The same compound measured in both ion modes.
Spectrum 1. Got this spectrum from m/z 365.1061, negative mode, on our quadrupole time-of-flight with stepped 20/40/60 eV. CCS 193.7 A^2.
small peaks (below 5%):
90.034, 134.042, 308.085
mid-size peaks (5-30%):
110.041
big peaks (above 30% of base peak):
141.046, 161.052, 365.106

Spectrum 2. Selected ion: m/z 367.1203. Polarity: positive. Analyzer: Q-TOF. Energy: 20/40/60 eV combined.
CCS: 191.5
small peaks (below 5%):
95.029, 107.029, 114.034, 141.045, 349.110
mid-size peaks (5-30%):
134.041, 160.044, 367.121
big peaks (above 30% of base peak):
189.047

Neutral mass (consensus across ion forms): 366.1134 from 365.1061 as [M-H]-, 366.1130 from 367.1203 as [M+H]+
Composition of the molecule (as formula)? C19H15FN4O3. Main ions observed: from the [M-H]- precursor, 161.052 C9H6FN2-, 141.046 C9H5N2-. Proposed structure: CN1C(=O)COc2ccc(NC(=O)c3ccn(-c4ccccc4F)n3)cc21. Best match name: 1-(2-fluorophenyl)-N-(4-methyl-3-oxo-3,4-dihydro-2H-1,4-benzoxazin-6-yl)-1H-pyrazole-3-carboxamide.
